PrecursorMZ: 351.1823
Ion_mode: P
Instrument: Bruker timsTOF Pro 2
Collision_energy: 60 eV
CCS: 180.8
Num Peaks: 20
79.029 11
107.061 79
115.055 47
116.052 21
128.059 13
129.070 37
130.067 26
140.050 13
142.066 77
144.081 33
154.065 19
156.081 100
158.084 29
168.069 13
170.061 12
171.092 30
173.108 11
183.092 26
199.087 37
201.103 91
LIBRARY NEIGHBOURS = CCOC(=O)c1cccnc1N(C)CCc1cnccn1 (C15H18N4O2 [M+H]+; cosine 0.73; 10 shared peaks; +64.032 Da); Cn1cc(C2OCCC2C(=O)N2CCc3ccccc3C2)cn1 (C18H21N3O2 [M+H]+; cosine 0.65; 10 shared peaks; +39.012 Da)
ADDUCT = [M+H]+
CANDIDATE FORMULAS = C13H27F4N2O2P (+1.1 ppm), C20H22N4O2 (+2.1 ppm), C17H26N4O2S (-7.5 ppm), C15H20F2N8 (-8.2 ppm); 47 CHNOPSFCl formulas within 10 ppm
FORMULA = C20H22N4O2
FRAGMENTS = 201.103 C12H13N2O+; 156.081 C11H10N+; 107.061 C6H7N2+
SMILES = CCOC(=O)c1c(N(C)CCc2cnccn2)nc2ccccc2c1C
